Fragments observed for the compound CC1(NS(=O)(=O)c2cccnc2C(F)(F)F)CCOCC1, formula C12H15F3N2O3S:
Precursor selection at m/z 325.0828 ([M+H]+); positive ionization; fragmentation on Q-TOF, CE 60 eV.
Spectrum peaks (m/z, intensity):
{"mz": [76.0186,93.0450,96.0253,103.0300,123.0363,127.0239,147.0305,186.9980],
 "h": [35,11,67,100,20,10,6,9]}
CCS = 164.9
